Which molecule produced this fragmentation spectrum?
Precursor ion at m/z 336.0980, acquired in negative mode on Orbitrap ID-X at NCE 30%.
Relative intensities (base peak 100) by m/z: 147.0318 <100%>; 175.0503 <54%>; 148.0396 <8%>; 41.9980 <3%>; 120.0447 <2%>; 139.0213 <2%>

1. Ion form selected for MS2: [M-H]-
2. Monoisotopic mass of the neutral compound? 337.1063
3. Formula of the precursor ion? C18H14N3O4-
4. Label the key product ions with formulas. 175.0503 C9H7N2O2-; 148.0396 C8H6NO2-; 147.0318 C8H5NO2-
5. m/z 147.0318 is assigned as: C8H5NO2-
6. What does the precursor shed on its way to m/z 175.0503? C9H7NO2
7. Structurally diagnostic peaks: 41.9980 = cyanate
8. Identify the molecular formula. C18H15N3O4
9. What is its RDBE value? 13
10. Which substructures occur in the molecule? amide; ketone; benzene ring; furan
11. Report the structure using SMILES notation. CC(=O)c1cccc(NC(=O)Cn2nc(-c3ccco3)ccc2=O)c1
